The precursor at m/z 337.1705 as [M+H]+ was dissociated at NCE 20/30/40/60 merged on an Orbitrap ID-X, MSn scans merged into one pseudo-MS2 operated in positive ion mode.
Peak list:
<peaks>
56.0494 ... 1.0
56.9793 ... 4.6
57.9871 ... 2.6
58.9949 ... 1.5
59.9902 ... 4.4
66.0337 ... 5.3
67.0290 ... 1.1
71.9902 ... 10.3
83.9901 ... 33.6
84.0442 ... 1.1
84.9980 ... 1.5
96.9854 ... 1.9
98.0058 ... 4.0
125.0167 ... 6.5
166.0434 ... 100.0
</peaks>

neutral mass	336.1620
precursor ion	C16H25N4O2S+
fragments	166.0434 C7H8N3S+, 66.0337 C4H4N+
formula	C16H24N4O2S
groups	secondary amine; imidazole
smiles	Cc1nn2c(CNC3CCOC4(CCOCC4)C3)c(C)nc2s1
